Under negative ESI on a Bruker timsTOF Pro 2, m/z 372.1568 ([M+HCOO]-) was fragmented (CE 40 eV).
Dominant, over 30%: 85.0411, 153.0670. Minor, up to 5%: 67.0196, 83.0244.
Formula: C18H21N3O3
Rdbe: 10
Groups: amide; urea; benzene ring; furan
Smiles: O=C(NCCNC(=O)c1ccco1)NCC1CC1c1ccccc1
